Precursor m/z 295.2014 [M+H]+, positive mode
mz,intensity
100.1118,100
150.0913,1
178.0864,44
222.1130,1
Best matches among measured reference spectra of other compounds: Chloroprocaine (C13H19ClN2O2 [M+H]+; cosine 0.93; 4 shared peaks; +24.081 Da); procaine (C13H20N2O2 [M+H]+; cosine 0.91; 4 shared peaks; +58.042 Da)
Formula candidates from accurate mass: C14H28F2N2S (0.0 ppm), C16H26N2O3 (-0.7 ppm), C10H27N6O2P (+2.8 ppm), C9H23FN8O2 (+4.5 ppm), C13H27FN2O4 (-4.6 ppm); 7 CHNOPSFCl formulas within 5 ppm
So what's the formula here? C16H26N2O3
Parent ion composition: C16H27N2O3+
SMILES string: CCCOc1cc(N)ccc1C(=O)OCCN(CC)CC
Name: Propoxycaine
Instrument: Orbitrap ID-X
Energy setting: NCE 20
